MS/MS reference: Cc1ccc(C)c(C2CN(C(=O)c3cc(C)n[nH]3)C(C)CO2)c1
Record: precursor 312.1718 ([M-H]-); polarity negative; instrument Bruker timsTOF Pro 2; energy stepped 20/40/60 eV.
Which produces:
125.036;100%  312.173;74%  81.046;44%  147.082;42%  164.083;15%  129.071;8%  254.130;5%  178.099;4%  100.040;3%  80.050;3%  145.065;3%  121.077;3%  160.088;2%
Ion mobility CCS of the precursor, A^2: 178.5
